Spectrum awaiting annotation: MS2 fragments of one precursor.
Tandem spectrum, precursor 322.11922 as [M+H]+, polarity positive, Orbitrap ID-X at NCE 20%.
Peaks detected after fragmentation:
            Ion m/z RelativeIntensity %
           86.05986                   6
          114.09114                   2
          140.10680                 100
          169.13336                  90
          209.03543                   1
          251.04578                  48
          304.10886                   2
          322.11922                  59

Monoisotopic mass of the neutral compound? 321.1123
Proposed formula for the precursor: C13H19F3N3OS+
Label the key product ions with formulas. 251.04578 C9H10F3N2OS+, 169.13336 C9H17N2O+, 140.10680 C8H14NO+
Propose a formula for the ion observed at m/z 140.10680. C8H14NO+
Lost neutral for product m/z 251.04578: C4H9N
Which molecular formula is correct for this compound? C13H18F3N3OS
RDBE: 5
Which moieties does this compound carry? amide, tertiary amine, piperazine, thiazole, trifluoromethyl
Molecular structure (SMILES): C1N(C(C)=O)CCN(Cc2ncc(C(F)(F)F)s2)C1(C)C
